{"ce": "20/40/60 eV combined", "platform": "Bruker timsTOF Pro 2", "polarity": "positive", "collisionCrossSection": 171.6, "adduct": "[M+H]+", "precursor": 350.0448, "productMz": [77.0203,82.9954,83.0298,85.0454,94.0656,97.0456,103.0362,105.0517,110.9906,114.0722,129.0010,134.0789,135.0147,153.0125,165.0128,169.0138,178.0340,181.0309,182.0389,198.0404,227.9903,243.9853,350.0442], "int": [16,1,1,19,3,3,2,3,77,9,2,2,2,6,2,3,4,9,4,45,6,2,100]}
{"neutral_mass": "349.0366", "precursor_ion": "C12H14F2N3O3S2+", "fragments": "105.0517 C5H7F2+; 85.0454 C5H6F+; 77.0203 C3H3F2+", "formula": "C12H13F2N3O3S2", "rdbe": "7", "groups": "sulfonamide; thiophene", "smiles": "O=S(=O)(CCC1CC1(F)F)NCc1noc(-c2cccs2)n1"}
